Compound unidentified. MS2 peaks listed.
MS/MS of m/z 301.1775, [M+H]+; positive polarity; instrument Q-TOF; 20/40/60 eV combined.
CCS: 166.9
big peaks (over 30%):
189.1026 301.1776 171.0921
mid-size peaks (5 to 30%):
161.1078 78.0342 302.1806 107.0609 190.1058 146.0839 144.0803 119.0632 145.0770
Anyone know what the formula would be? C15H20N6O. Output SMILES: CC1CN(c2ccccn2)CC1C(=O)NCc1ncnn1C.
